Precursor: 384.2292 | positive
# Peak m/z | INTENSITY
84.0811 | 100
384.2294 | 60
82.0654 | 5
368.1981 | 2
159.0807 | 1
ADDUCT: [M+H]+
FORMULA: C22H29N3O3
RDBE: 10
NAME: 2-(2-ethyl-1-benzofuran-3-yl)-1-[4-(1-methylpyrrolidine-2-carbonyl)piperazin-1-yl]ethan-1-one
SMILES: c12ccccc1c(CC(=O)N1CCN(C(=O)C3CCCN3C)CC1)c(CC)o2
INSTRUMENT: Bruker timsTOF Pro 2
COLLISION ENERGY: stepped 20/40/60 eV
CCS: 183.8
